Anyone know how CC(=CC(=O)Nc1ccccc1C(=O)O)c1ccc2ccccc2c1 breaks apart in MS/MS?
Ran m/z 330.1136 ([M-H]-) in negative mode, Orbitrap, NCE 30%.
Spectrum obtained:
# Peak m/z | I(rel) | assignment
92.0502 | 0.18 | C6H6N-
136.0401 | 1.00 | C7H6NO2-
158.0609 | 0.04 | C10H8NO-
193.0654 | 0.15 | C14H9O-
